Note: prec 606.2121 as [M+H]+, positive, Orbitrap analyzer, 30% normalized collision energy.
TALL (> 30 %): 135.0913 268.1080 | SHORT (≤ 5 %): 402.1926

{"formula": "C32H27F4N5O3", "groups": "amide; benzene ring; pyridine; pyrimidine; trifluoromethyl; aryl fluoride", "smiles": "CCOc1ccc(-n2c(C(C)N(Cc3cccnc3)C(=O)Cc3ccc(F)c(C(F)(F)F)c3)nc3ncccc3c2=O)cc1"}
